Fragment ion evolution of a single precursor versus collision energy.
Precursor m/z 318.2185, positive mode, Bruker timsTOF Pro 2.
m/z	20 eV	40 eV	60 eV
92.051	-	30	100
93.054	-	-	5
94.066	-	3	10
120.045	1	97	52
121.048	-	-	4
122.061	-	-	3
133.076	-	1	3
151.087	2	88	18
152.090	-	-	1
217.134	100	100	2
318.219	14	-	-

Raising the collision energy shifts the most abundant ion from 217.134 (C13H17N2O+) to 92.051 (C6H6N+).
{"adduct": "[M+H]+", "fragments": "217.134 C13H17N2O+, 151.087 C8H11N2O+, 120.045 C7H6NO+, 94.066 C6H8N+, 92.051 C6H6N+", "formula": "C18H27N3O2", "smiles": "COC1CCN(C2CCCC2N(C)C(=O)c2cncc(C)c2)C1"}
